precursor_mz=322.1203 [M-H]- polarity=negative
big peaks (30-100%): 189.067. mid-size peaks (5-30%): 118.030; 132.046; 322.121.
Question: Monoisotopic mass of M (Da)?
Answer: 323.1270
Question: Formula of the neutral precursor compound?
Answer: C18H17N3O3
Question: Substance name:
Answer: N-[3-(ethylcarbamoyl)phenyl]-5-methylfuro[3,2-b]pyridine-2-carboxamide
Question: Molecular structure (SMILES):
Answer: CCNC(=O)c1cccc(NC(=O)c2cc3nc(C)ccc3o2)c1
Question: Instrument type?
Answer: Bruker timsTOF Pro 2
Question: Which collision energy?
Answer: 20 eV
Question: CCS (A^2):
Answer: 187.5
